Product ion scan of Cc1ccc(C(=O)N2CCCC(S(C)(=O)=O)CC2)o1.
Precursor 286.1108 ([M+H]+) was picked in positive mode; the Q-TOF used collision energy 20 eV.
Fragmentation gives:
286.1111 / 100 C13H20NO4S+
204.0696 / 66 C8H14NO3S+
109.0291 / 57 C6H5O2+
206.1184 / 13 C12H16NO2+
142.0868 / 9
124.0765 / 5 C7H10NO+
CCS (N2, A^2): 158.7
